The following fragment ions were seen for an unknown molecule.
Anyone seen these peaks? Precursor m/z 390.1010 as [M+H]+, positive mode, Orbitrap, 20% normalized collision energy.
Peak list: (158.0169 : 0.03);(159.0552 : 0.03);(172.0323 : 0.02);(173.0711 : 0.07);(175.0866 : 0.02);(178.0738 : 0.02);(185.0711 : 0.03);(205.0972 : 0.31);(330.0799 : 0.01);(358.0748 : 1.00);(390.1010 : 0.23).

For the [M+H]+ case the neutral comes to 390.1010 - 1.0073 = 389.0937 Da.
Note: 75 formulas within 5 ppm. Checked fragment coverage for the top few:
C17H13F2N5O4 +0.4 ppm, 100%
C12H19N7O4S2 -0.7 ppm, 100%
C19H17ClFN3O3 -1.3 ppm, 100%
C14H14F3N5O5 -2.5 ppm, 100%
Coverage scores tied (C19H17ClFN3O3, C17H13F2N5O4); formula set to C19H17ClFN3O3 (-1.3 ppm, RDBE 12).
Top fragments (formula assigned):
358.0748 C18H14ClFN3O2+, loss of methanol (CH4O)
205.0972 C11H13N2O2+, loss of C8H5ClFNO
185.0711 C11H9N2O+, loss of C8H9ClFNO2
173.0711 C10H9N2O+, loss of C9H9ClFNO2
158.0169 C7H6ClFN+, loss of C12H12N2O3
Annotation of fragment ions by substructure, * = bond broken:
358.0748 *Cc1nc2cc(NC3CCN(c4ccc(F)c(Cl)c4)C3=O)ccc2o1
205.0972 *CC(*)Nc1ccc2oc(COC)nc2c1
158.0169 *CN(*)c1ccc(F)c(Cl)c1
Annotated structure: 1-(3-chloro-4-fluorophenyl)-3-{[2-(methoxymethyl)-1,3-benzoxazol-5-yl]amino}pyrrolidin-2-one (C19H17ClFN3O3), COCc1nc2cc(NC3CCN(c4ccc(F)c(Cl)c4)C3=O)ccc2o1
